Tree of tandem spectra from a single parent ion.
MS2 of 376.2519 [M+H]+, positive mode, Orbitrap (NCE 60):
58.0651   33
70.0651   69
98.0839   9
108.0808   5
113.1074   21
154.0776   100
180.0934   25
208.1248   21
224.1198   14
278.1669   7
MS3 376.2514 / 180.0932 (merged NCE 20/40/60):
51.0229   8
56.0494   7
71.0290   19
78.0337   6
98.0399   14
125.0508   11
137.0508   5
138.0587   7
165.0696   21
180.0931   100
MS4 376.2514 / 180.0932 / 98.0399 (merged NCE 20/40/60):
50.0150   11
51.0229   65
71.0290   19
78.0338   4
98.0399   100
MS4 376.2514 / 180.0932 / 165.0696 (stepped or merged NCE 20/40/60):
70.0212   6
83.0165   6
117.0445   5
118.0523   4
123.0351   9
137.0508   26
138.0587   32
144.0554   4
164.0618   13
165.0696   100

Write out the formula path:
C20H31FN5O+, minus C11H20N2O gives C9H11FN3+, minus CH3 gives C8H8FN3+
1. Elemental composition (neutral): C20H30FN5O
2. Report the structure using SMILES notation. C(#CCN1CCN(C)CC1)COC1CCN(c2ncnc(CC)c2F)CC1
